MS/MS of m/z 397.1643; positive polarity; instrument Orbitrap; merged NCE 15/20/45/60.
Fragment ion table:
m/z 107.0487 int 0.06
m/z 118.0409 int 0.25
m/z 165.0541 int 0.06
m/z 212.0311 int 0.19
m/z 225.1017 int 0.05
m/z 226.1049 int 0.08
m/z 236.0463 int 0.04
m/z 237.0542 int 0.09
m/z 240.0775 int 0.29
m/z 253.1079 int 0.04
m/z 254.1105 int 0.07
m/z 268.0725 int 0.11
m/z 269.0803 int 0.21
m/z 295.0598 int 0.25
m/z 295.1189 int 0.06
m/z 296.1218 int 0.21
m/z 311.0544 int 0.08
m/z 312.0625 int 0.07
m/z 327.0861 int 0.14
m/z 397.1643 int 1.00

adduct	[M+H]+
neutral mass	396.1573
formula	C23H24O6
class	Isoflav-2-enes
groups	ester, methoxy, benzene ring
smiles	CCCCCOC(=O)COc1ccc2c(=O)c(-c3ccccc3OC)coc2c1
